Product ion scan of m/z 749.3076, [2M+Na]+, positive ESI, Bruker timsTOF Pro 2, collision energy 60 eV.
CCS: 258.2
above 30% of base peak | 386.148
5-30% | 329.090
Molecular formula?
C21H21N3O3
Fragmentation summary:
386.148 C21H21N3NaO3+; 329.090 C18H14N2NaO3+
Number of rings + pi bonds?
13
Suggested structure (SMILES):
O=C(Nc1ccccc1C(=O)NC1CC1)c1cccc(N2CCCC2=O)c1
